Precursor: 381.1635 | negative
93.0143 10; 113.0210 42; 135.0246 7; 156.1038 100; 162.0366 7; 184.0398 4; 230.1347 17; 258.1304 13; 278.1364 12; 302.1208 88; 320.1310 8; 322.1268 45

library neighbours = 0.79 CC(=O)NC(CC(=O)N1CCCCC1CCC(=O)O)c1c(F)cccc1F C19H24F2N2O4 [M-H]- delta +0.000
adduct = [M-H]-
candidate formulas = C19H24F2N2O4 (+0.9 ppm), C14H24F6N2O3 (+4.4 ppm), C17H32ClO5P (+8.3 ppm), C17H26N4O4S (+8.6 ppm); 88 CHNOPSFCl formulas within 10 ppm
formula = C19H24F2N2O4
precursor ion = C19H23F2N2O4-
fragments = 322.1268 C17H18F2NO3-, 278.1364 C16H18F2NO-, 258.1304 C16H17FNO-, 156.1038 C8H14NO2-, 113.0210 C6H3F2-
groups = carboxylic acid, amide, benzene ring, piperidine, aryl fluoride
smiles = CC(=O)NC(CC(=O)N1CCCC(CCC(=O)O)C1)c1c(F)cccc1F
name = 3-{1-[3-(2,6-difluorophenyl)-3-acetamidopropanoyl]piperidin-3-yl}propanoic acid
instrument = Bruker timsTOF Pro 2
collision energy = 40 eV
ccs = 187.3
